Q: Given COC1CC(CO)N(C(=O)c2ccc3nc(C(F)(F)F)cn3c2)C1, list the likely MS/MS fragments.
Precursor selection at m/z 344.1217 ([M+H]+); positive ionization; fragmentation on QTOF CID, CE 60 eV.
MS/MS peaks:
strong (>30%): 166.035 167.042 186.041 [C8H5F3N2+]
medium (5-30%): 163.049 165.027 185.033 [C10H5N2O2+] 195.038 211.032 215.043 [C9H6F3N2O+]
weak (<5%): 75.005 139.024 140.031 143.042 200.057 [C11H8N2O2+] 210.048 234.048 [C11H6F2N3O+] 254.054 [C11H7F3N3O+]
CCS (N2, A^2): 177.8
